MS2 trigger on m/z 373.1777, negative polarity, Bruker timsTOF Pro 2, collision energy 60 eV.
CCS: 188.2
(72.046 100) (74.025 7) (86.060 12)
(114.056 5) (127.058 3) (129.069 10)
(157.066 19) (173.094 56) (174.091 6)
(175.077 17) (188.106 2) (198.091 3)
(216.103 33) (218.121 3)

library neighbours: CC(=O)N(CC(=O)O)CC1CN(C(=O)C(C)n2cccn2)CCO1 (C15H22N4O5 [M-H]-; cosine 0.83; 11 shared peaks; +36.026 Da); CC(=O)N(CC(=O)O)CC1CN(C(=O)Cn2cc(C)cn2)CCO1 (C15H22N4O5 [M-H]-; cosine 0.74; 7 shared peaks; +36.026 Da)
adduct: [M-H]-
formula: C20H26N2O5
smiles: CC(=O)N(CC(=O)O)CC1CN(C(=O)CC2CCc3ccccc32)CCO1
